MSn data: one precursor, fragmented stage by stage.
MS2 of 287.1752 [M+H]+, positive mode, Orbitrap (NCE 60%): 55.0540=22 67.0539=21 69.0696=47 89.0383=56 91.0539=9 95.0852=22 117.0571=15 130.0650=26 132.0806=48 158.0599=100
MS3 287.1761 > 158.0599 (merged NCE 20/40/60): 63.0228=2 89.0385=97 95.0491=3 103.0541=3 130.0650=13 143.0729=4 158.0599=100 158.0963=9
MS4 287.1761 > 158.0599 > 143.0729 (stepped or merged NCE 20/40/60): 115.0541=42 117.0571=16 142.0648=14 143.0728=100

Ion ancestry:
C17H23N2O2+ -(C7H15NO)-> C10H8NO+
formula: C17H22N2O2
smiles: Cn1c(C(=O)NC2CCOC(C)(C)C2)cc2ccccc21
name: N-(2,2-dimethyltetrahydro-2H-pyran-4-yl)-1-methyl-1H-indole-2-carboxamide
